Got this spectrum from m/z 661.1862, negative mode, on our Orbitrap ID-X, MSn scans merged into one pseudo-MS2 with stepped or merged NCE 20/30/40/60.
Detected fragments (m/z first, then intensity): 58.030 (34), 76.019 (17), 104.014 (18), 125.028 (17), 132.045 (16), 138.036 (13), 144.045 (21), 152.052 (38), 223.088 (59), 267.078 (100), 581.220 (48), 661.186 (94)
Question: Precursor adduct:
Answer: [M+Cl]-
Question: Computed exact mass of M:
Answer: 626.2188
Question: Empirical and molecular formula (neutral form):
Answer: C31H32F2N4O8
Question: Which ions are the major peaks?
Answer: 581.220 C30H31F2N4O6-, 267.078 C15H11N2O3-, 223.088 C11H12FN2O2-
Question: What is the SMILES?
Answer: CC(=O)NCC1CN(c2ccc(OCC3(O)CCN(c4cc5c(cc4F)c(=O)c(C(=O)O)cn5C4CC4)CC3)c(F)c2)C(=O)O1
